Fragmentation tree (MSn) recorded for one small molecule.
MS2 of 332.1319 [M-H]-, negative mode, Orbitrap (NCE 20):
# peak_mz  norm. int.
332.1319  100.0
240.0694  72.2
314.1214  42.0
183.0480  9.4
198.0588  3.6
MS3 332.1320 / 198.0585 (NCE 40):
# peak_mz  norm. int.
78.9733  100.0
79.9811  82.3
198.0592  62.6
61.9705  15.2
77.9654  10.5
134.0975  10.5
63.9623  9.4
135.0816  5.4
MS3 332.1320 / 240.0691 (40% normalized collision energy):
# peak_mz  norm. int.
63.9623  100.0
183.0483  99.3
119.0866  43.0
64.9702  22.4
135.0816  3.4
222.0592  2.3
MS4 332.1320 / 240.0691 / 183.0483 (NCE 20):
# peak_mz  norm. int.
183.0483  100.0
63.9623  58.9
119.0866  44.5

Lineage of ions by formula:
C18H22NO3S-, minus C9H10O gives C9H12NO2S-
C18H22NO3S-, minus C7H8 gives C11H14NO3S-, minus C2H3NO gives C9H11O2S-
Question: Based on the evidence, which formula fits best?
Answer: C18H23NO3S
Question: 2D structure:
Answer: Cc1cc(C)c(S(=O)(=O)NCC(O)Cc2ccccc2)cc1C
